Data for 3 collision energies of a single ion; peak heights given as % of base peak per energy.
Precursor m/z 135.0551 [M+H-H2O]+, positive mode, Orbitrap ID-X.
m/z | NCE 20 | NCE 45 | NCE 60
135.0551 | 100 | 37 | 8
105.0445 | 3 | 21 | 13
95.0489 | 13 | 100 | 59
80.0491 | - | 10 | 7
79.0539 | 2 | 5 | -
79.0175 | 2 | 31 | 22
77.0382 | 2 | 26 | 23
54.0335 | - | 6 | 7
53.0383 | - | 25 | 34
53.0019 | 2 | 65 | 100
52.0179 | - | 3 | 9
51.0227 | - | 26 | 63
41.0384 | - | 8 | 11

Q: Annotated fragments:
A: 105.0445 C6H5N2+; 41.0384 C3H5+
Q: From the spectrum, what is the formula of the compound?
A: C7H8N2O2
Q: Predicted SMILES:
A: O=C(O)c1cc2n(n1)CCC2
